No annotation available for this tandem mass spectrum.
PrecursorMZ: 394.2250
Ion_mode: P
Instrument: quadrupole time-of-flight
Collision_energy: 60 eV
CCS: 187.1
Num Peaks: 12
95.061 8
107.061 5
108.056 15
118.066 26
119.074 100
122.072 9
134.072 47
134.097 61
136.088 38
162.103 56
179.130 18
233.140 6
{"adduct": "[M+H]+", "formula": "C22H27N5O2", "smiles": "CCc1ccccc1N1CC(C(=O)N2CCCN(c3cccnn3)CC2)CC1=O", "name": "1-(2-ethylphenyl)-4-[4-(pyridazin-3-yl)-1,4-diazepane-1-carbonyl]pyrrolidin-2-one"}
